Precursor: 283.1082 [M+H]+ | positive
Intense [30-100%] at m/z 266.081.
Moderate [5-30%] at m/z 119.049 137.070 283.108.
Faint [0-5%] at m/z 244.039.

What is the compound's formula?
C16H14N2O3
Identify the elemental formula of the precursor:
C16H15N2O3+
Q: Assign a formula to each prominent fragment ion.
266.081 C16H12NO3+, 137.070 C7H9N2O+, 119.049 C8H7O+
Which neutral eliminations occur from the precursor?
H3N (ammonia) to 266.081
Structural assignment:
NC(=O)c1cccc(NC(=O)C2COc3ccccc32)c1
Which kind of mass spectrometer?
Orbitrap ID-X
Collision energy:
NCE 20
